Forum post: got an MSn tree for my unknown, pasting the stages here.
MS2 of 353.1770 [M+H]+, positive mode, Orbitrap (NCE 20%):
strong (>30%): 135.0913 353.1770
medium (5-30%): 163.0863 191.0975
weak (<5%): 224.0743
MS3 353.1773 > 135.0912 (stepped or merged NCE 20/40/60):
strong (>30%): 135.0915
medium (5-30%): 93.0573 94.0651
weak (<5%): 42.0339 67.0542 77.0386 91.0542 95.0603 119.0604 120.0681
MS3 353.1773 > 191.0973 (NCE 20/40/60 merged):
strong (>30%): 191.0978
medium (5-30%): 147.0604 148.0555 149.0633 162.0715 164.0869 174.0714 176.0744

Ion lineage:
C20H22FN4O+ -(C12H11FN2O)-> C8H11N2+
C20H22FN4O+ -(C9H10N2O)-> C11H12FN2+
Formula: C20H21FN4O
Smiles: C1CC1(c1noc(C2CCc3cnn(C)c3C2)n1)c1cc(F)ccc1C
Name: 6-{3-[1-(5-fluoro-2-methylphenyl)cyclopropyl]-1,2,4-oxadiazol-5-yl}-1-methyl-4,5,6,7-tetrahydro-1H-indazole
